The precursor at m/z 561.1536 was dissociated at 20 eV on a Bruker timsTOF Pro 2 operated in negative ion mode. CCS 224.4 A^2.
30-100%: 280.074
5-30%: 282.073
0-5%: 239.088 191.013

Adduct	[2M-H]-
Neutral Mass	281.0819
Formula	C14H16ClNO3
Precursor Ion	C28H31Cl2N2O6-
